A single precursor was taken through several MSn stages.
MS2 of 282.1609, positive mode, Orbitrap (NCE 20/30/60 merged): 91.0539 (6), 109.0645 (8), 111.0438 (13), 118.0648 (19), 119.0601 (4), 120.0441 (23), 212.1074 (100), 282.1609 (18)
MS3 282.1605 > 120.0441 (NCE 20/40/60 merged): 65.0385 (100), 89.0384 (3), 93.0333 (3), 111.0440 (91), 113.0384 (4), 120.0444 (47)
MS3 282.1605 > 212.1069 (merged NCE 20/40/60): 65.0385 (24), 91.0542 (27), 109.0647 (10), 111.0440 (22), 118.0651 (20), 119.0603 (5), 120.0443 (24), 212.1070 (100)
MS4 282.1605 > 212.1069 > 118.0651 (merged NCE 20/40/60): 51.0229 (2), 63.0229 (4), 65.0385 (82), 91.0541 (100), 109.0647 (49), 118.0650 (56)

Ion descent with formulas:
C17H20N3O+ -(C10H14N2)-> C7H6NO+
C17H20N3O+ -(C3H6N2)-> C14H14NO+ -(C6H6O)-> C8H8N+
1. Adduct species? [M+H]+
2. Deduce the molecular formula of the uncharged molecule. C17H19N3O
3. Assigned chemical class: Organic nitrogen compounds > Organonitrogen compounds > Amines
4. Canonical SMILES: Cc1ccc(N(CC2=NCCN2)c2cccc(O)c2)cc1
5. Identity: phentolamine
